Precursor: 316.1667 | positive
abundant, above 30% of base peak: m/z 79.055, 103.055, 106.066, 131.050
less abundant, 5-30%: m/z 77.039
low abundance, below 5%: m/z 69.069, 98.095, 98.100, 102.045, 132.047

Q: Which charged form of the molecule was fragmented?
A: [M+H-NH3]+
Q: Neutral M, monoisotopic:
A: 332.1848
Q: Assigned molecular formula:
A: C17H24N4O3
Q: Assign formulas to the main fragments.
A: 131.050 C9H7O+, 106.066 C7H8N+, 103.055 C8H7+, 79.055 C6H7+, 77.039 C6H5+
Q: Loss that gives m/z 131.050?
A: C8H15N3O2
Q: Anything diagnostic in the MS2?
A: 77.039 = phenyl
Q: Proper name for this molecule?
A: 3-(carbamoylamino)-N-(carbamoylmethyl)-N-cyclopentyl-3-phenylpropanamide
Q: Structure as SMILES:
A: NC(=O)CN(C(=O)CC(NC(N)=O)c1ccccc1)C1CCCC1
Q: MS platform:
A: Bruker timsTOF Pro 2
Q: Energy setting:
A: 60 eV
Q: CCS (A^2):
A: 173.8
